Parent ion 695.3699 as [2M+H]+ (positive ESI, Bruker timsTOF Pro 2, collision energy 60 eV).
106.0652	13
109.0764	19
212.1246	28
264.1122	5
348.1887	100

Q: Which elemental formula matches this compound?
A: C19H23F2N3O
Q: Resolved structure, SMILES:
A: c1(CC(=O)N2CCC(Cc3cccc(F)c3F)CC2)c(C)n[nH]c1C
